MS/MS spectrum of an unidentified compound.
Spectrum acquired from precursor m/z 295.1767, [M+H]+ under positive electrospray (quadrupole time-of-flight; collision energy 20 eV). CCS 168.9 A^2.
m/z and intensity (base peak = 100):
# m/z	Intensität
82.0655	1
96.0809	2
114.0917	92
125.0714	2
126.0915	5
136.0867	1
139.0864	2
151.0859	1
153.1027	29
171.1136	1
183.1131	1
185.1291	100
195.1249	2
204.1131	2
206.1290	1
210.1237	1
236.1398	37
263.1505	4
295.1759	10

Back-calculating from [M+H]+, 295.1767 - 1.0073 yields a neutral mass of 294.1694 Da.
formula_candidates=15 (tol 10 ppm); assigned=C14H22N4O3; error=+0.8 ppm; rdbe=6
Proposed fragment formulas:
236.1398 C12H18N3O2+, loss of C2H5NO
185.1291 C9H17N2O2+, loss of C5H6N2O
153.1027 C8H13N2O+, loss of C6H10N2O2
126.0915 C7H12NO+, loss of C7H11N3O2
114.0917 C6H12NO+, loss of C8H11N3O2
Candidate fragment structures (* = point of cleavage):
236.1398 *C1(COC)CCCN1Cc1noc(C2CC2)n1
185.1291 *CN1CCCC1(COC)C(=O)NC
153.1027 *CN1CCCC1(C*)C(=O)NC
126.0915 *CN1CCCC1(*)COC
Identified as CNC(=O)C1(COC)CCCN1Cc1noc(C2CC2)n1 (molecular formula C14H22N4O3).
